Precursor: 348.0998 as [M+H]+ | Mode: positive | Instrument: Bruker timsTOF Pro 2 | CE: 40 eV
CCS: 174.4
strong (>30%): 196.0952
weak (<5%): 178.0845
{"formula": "C14H16F3N3O2S", "precursor_ion": "C14H17F3N3O2S+", "groups": "alcohol; tertiary amine; piperidine; thiophene; trifluoromethyl", "smiles": "CC(c1nc(-c2cccs2)no1)N1CCCC(O)(C(F)(F)F)C1"}
